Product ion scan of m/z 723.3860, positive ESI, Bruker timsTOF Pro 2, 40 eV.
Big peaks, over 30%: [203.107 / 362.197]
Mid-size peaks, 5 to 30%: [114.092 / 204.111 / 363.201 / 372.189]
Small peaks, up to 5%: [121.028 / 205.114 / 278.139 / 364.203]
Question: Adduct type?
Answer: [2M+H]+
Question: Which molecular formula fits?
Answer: C20H27NO5
Question: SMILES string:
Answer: O(c1cccc(C(=O)N(CC(=O)O)C2CCOCC2)c1)C1CCCCC1
